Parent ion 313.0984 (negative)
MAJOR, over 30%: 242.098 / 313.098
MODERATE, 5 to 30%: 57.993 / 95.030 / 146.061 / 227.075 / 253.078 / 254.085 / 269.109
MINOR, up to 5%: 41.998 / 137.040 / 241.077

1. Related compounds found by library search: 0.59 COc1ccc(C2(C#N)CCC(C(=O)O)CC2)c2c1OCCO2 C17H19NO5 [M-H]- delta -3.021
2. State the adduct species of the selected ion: [M-H]-
3. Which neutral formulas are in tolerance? C14H19ClF4O (-1.2 ppm), C12H18N4O4S (+2.5 ppm), C17H15FN2O3 (-3.2 ppm), C15H15ClN6 (+3.2 ppm); 28 CHNOPSFCl formulas within 5 ppm
4. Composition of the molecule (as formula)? C17H15FN2O3
5. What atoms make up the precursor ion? C17H14FN2O3-
6. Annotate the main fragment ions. 269.109 C16H14FN2O-, 254.085 C15H11FN2O-, 253.078 C15H10FN2O-, 242.098 C15H13FNO-, 95.030 C6H4F-, 57.993 CNO2-, 41.998 CNO-
7. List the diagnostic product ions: 41.998 = cyanate
8. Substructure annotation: amide; ketone; benzene ring; aryl fluoride
9. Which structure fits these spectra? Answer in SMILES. Cn1cc(C=CC(=O)c2cccc(F)c2)cc1C=CC(=O)NO
10. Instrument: Orbitrap ID-X
11. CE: stepped or merged NCE 20/30/60
